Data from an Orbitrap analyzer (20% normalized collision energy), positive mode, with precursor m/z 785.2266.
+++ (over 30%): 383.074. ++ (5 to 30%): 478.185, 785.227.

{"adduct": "[M+H]+", "formula": "C38H37ClN8O7S", "name": "dBET1", "smiles": "Cc1sc2c(c1C)C(c1ccc(Cl)cc1)=NC(CC(=O)NCCCCNC(=O)COc1cccc3c1C(=O)N(C1CCC(=O)NC1=O)C3=O)c1nnc(C)n1-2"}
